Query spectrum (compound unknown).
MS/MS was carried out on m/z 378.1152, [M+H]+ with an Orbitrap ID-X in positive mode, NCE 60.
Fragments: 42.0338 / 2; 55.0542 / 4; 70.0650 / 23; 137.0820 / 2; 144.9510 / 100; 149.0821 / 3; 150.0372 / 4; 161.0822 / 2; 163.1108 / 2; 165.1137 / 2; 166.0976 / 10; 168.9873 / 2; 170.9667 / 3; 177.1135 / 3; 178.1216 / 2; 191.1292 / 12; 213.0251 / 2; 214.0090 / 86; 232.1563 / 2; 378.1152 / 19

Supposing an [M+H]+ ion, M works out to 378.1152 - 1.0073 = 377.1079 Da.
Accurate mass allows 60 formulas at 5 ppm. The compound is C17H20ClN5OS (+0.6 ppm, 10 rings plus double bonds).
So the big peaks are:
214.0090 C9H9ClNOS+, loss of C8H12N4
191.1292 C10H15N4+, loss of C7H6ClNOS
166.0976 C8H12N3O+, loss of C9H9ClN2S
144.9510 C5H2ClOS+, loss of C12H19N5
70.0650 C4H8N+, loss of C13H13ClN4OS
Each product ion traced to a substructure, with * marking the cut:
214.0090 *CCN(CC*)C(=O)c1ccc(Cl)s1
144.9510 *C(=O)c1ccc(Cl)s1
Annotated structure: 1-(5-CHLOROTHIOPHENE-2-CARBONYL)-4-{2-ETHYL-2H,3H-IMIDAZO[1,2-C]PYRIMIDIN-7-YL}PIPERAZINE (C17H20ClN5OS), CCC1CN2C=NC(N3CCN(C(=O)c4ccc(Cl)s4)CC3)=CC2=N1
